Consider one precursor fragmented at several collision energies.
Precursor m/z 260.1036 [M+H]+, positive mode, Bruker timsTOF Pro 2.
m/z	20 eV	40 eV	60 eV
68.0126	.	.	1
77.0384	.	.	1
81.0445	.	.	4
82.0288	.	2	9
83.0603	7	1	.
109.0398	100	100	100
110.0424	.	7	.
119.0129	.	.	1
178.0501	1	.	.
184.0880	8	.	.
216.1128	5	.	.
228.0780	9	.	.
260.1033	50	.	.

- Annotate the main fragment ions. 109.0398 C5H5N2O+
- Formula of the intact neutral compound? C13H13N3O3
- Write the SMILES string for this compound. COC(=O)c1ccc(NC(=O)c2cnn(C)c2)cc1
